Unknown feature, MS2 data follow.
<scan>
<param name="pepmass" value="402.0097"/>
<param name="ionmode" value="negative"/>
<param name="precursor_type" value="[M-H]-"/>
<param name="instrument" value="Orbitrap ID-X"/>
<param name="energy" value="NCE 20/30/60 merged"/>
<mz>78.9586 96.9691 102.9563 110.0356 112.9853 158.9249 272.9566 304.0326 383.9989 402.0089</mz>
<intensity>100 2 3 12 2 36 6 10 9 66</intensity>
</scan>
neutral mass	403.0182
precursor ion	C9H14N3O11P2-
formula	C9H15N3O11P2
class	Nucleosides, nucleotides, and analogues > Pyrimidine nucleotides > Pyrimidine ribonucleotides
groups	alcohol, aniline nitrogen, phosphate, pyrimidine
name	Cytidine 5'-diphosphate
smiles	Nc1ccn(C2OC(COP(=O)(O)OP(=O)(O)O)C(O)C2O)c(=O)n1
